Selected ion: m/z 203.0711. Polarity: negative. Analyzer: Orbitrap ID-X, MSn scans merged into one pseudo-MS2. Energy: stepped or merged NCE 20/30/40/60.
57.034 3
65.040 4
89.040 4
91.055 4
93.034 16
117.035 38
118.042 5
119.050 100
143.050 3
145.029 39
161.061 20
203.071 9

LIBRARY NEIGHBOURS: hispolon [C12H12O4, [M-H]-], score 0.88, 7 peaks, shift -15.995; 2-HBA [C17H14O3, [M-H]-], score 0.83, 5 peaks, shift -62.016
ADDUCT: [M-H]-
NEUTRAL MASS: 204.0786
CANDIDATE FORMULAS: C10H14F2S (-0.3 ppm), C12H12O3 (-1.3 ppm), C5H12N6OS (-4.7 ppm); 5 CHNOPSFCl formulas within 5 ppm
FORMULA: C12H12O3
SMILES: CC(=O)C=C(O)C=Cc1ccc(O)cc1
NAME: (3Z,5E)-4-hydroxy-6-(4-hydroxyphenyl)hexa-3,5-dien-2-one
